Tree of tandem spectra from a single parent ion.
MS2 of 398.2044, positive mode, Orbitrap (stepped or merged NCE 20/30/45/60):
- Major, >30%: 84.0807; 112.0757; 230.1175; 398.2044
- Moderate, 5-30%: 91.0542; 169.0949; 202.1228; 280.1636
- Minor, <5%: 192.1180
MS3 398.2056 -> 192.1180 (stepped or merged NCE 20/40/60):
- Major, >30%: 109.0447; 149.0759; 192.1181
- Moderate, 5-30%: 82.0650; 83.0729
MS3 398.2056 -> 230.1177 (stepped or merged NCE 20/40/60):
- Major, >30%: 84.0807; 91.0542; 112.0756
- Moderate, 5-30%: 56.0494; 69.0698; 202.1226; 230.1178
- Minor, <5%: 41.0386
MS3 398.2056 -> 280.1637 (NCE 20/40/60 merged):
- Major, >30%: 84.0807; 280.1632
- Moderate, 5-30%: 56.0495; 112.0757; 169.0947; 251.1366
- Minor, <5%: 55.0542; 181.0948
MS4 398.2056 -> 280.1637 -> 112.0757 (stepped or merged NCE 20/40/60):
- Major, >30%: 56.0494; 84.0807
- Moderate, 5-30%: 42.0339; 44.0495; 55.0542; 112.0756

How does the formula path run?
C20H27F3N3O2+ -(C6H11F3N2)-> C14H16NO2+
C20H27F3N3O2+ -(C8H6O)-> C12H21F3N3O+ -(C6H11F3N2)-> C6H10NO+
1. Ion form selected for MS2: [M+H]+
2. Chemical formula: C20H26F3N3O2
3. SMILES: N1(CC(F)(F)F)CCN(C(=O)C2CCCN(C(=O)Cc3ccccc3)C2)CC1
4. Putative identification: 2-phenyl-1-{3-[4-(2,2,2-trifluoroethyl)piperazine-1-carbonyl]piperidin-1-yl}ethan-1-one
